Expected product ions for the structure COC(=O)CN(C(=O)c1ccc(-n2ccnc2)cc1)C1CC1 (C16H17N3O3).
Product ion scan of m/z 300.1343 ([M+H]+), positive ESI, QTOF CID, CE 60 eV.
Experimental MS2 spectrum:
<peaks>
| 90.0467 | 82 |,
| 116.0502 | 66 |,
| 117.0576 | 178 |,
| 130.0656 | 69 | (C9H8N+),
| 143.0610 | 224 | (C9H7N2+),
| 144.0686 | 1000 | (C9H8N2+),
| 212.0824 | 88 | (C12H10N3O+)
</peaks>
